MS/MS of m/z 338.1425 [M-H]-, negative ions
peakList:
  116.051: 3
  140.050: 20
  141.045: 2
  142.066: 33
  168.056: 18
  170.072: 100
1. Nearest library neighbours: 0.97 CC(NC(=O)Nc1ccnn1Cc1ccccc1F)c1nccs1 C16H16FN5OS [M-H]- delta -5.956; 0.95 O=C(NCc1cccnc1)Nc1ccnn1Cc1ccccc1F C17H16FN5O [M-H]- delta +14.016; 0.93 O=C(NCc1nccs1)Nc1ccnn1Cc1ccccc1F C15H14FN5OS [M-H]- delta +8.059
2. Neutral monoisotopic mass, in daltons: 339.1495
3. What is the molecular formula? C18H18FN5O
4. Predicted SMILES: Cc1cccnc1CNC(=O)Nc1ccnn1Cc1ccccc1F
5. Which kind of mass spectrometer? Bruker timsTOF Pro 2
6. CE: 40 eV
7. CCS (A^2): 182.9
